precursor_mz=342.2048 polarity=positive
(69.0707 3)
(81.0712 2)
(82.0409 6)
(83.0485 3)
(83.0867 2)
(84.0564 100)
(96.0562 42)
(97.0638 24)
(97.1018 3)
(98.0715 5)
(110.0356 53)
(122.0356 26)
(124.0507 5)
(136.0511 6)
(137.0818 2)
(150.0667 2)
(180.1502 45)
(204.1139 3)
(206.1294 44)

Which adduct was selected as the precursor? [M+H]+
Candidate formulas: C14H24FN7O2 (-0.1 ppm), C17H23N7O (+3.3 ppm), C16H33ClFNOS (+5.8 ppm); 31 CHNOPSFCl formulas within 10 ppm
Formula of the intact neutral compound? C17H23N7O
functional_groups: nitrile; urea; pyrazole
Which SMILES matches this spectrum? N#CCCn1ccc(NC(=O)Nc2cc(CC3CCCCC3)n[nH]2)n1
Instrument: Bruker timsTOF Pro 2
Which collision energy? 60 eV
Collision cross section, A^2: 188.0
